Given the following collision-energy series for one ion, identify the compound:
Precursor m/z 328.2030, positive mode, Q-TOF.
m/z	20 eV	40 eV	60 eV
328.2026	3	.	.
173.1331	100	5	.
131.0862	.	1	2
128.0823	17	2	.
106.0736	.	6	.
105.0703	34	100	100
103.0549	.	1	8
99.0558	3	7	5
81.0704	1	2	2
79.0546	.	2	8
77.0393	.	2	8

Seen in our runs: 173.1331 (C13H17+) tops the low-energy scan, 105.0703 (C8H9+) tops the high-energy scan.
Which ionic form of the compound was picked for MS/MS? [M+H]+
Give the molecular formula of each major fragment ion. 173.1331 C13H17+, 128.0823 C5H10N3O+, 105.0703 C8H9+
What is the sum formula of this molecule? C19H25N3O2
Structural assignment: CCc1nnc(CNC(=O)C2(c3ccccc3C)CCCCC2)o1
